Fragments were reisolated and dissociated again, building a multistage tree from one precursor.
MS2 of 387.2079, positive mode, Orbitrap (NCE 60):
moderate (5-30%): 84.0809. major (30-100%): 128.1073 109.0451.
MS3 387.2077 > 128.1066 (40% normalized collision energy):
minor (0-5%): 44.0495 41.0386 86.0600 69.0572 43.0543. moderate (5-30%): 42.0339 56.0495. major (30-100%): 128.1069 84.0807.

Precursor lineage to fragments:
C22H28FN2O3+ -(C15H14FNO2)-> C7H14NO+
adduct: [M+H]+
formula: C22H27FN2O3
smiles: CC(C)(C(=O)NCc1ccc(OCc2cccc(F)c2)cc1)N1CCOCC1
